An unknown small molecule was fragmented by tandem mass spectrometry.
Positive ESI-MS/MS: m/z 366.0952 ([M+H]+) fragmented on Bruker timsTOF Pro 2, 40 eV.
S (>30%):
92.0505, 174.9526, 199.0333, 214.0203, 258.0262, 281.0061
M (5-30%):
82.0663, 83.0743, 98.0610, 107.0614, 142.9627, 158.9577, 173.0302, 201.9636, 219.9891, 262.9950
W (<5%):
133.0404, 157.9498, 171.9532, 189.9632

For [M+H]+ the neutral molecule weighs 366.0952 - 1.0073 = 365.0879.
120 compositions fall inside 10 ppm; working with C16H19N3O3S2 (+3.1 ppm; RDBE 9).
Formulas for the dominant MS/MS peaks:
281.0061 C11H9N2O3S2+, loss of piperidine (C5H11N)
258.0262 C10H12NO3S2+, loss of C6H8N2
199.0333 C11H7N2S+, loss of C5H13NO3S
174.9526 C5H3O3S2+, loss of C11H17N3
92.0505 C6H6N+, loss of C10H14N2O3S2
Candidate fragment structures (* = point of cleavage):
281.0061 *S(=O)(=O)c1ccsc1C(=O)NCc1ccccn1
258.0262 *C(=O)c1sccc1S(=O)(=O)N1CCCCC1
174.9526 *C(=O)c1sccc1S(*)(=O)=O
92.0505 *Cc1ccccn1
Conclusion: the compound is s1ccc(S(=O)(=O)N2CCCCC2)c1C(=O)NCc1ccccn1, formula C16H19N3O3S2.
